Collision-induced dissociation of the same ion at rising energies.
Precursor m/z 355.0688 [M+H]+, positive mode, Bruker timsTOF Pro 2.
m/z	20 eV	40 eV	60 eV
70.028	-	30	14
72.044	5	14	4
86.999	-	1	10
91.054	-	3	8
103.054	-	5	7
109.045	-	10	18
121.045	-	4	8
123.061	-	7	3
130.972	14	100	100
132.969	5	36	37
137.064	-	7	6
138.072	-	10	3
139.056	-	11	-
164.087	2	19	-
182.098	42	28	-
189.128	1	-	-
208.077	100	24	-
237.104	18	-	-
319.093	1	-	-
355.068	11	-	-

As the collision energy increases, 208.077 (C11H11FNO2+) gives way to 130.972 (C5H4ClS+) as the dominant ion.
What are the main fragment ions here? 237.104 C12H14FN2O2+, 208.077 C11H11FNO2+, 182.098 C10H13FNO+, 164.087 C10H11FN+, 139.056 C8H8FO+, 138.072 C8H9FN+, 130.972 C5H4ClS+, 109.045 C7H6F+
Molecular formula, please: C16H16ClFN2O2S
Please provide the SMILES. O=C(NCc1ccc(Cl)s1)N1CCOC(c2ccccc2F)C1
Assigned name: N-[(5-chlorothiophen-2-yl)methyl]-2-(2-fluorophenyl)morpholine-4-carboxamide
